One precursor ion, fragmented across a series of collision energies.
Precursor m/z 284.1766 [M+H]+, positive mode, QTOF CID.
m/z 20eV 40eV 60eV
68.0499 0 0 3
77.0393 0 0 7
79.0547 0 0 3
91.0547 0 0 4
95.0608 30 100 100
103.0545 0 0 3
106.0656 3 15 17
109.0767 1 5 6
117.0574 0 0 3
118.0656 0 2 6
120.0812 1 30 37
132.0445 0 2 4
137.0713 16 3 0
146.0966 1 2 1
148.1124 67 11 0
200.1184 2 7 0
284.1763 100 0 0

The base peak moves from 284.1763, C17H22N3O+, at the lowest energy to 95.0608, C5H7N2+, at the highest.
Fragments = 148.1124 C10H14N+; 137.0713 C7H9N2O+; 120.0812 C8H10N+; 106.0656 C7H8N+; 95.0608 C5H7N2+
Formula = C17H21N3O
Name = 1-(2-methyl-1,2,3,4-tetrahydroquinolin-1-yl)-3-(1-methyl-1H-pyrazol-4-yl)propan-1-one
Smiles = C(CC(=O)N1c2ccccc2CCC1C)c1cnn(C)c1
